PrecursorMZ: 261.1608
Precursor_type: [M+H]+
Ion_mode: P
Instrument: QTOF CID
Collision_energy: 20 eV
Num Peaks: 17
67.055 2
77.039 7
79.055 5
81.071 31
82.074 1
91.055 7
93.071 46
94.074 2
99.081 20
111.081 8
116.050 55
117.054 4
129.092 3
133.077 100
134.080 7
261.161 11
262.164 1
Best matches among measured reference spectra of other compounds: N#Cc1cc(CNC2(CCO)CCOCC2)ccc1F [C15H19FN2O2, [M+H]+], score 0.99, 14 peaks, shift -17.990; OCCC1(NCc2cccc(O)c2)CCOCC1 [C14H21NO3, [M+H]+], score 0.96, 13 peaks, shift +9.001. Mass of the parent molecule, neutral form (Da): 260.1525. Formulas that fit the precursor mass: C14H25ClO2 (-3.0 ppm), C15H20N2O2 (+4.0 ppm), C12H24N2O2S (-8.9 ppm), C10H18F2N6 (-9.9 ppm); 10 CHNOPSFCl formulas within 10 ppm. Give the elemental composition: C15H20N2O2. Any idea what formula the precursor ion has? C15H21N2O2+. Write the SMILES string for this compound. N#Cc1cccc(CNC2(CCO)CCOCC2)c1.
